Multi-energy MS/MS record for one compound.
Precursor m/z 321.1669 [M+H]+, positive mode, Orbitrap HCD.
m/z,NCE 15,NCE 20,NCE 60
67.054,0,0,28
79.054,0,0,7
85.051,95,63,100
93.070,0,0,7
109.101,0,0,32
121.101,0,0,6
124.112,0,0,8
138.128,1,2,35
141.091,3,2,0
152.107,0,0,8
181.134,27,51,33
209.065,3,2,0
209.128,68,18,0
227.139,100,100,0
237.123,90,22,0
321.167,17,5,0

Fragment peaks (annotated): 237.123 C12H17N2O3+, 209.128 C11H17N2O2+, 181.134 C10H17N2O+, 138.128 C9H16N+, 109.101 C8H13+, 85.051 C2H5N4+, 67.054 C5H7+
Determine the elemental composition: C14H20N6O3
What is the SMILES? CCC1CCC2(CC1)NC(=O)N(CC(=O)Nc1ncn[nH]1)C2=O
